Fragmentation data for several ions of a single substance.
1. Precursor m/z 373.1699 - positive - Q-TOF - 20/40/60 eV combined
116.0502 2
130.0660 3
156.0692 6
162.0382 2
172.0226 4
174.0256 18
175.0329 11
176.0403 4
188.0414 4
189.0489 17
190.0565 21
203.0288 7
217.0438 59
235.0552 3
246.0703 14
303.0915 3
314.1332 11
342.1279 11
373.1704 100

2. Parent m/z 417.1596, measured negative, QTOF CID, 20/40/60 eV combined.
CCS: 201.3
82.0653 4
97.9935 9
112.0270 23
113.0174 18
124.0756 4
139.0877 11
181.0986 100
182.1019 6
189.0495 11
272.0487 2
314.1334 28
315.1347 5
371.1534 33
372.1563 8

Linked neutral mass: 372.1626 from 373.1699 as [M+H]+, 372.1614 from 417.1596 as [M+HCOO]-
- Elemental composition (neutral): C19H24N4O2S
- Which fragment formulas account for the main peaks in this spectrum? from the [M+HCOO]- precursor, 371.1534 C19H23N4O2S-, 314.1334 C17H20N3OS-, 181.0986 C9H13N2O2-, 113.0174 C4H5N2S-, 112.0270 C4H4N2O2-
- Best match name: N-methyl-2-[N-(2-methylidenebutyl)-1-{3-[2-(methylsulfanyl)-1H-imidazol-1-yl]phenyl}formamido]acetamide
- 2D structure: C=C(CC)CN(CC(=O)NC)C(=O)c1cccc(-n2ccnc2SC)c1
